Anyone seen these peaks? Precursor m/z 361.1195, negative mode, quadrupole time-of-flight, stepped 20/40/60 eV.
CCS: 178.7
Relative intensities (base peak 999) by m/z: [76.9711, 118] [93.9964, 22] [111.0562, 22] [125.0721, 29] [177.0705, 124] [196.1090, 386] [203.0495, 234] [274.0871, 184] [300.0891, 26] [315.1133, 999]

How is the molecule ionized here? [M+HCOO]-
exact_mass_neutral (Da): 316.1205
Give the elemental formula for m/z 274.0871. C10H16N3O4S-
Molecular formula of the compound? C12H20N4O4S
Sum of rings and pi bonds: 5
Suggested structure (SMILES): Cc1noc(C)c1NC(=O)NCC1CCCN1S(C)(=O)=O
Identify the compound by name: 3-(3,5-dimethyl-1,2-oxazol-4-yl)-1-{[(2R)-1-methanesulfonylpyrrolidin-2-yl]methyl}urea
